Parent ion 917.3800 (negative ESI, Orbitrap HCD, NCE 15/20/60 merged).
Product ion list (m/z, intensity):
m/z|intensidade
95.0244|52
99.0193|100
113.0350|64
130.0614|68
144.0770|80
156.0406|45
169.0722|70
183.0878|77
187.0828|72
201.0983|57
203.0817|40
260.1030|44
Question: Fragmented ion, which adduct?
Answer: [M+HCOO]-
Question: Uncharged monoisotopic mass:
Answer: 872.3817
Question: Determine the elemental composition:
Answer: C42H52N10O11
Question: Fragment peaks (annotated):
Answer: 99.0193 C3H3N2O2-
Question: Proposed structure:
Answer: C(N)C(=O)NC(C)C(=O)NC(CO)C(=O)NC(Cc1ccccc1)C(=O)NC(Cc1ccc(O)cc1)C(=O)NC(CO)C(=O)NC(Cc1c[nH]c2ccccc12)C(=O)NCC(N)=O
Question: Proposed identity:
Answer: Leucokinin VIII
